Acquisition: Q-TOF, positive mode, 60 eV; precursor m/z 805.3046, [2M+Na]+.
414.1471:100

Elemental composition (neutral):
C19H25N3O4S
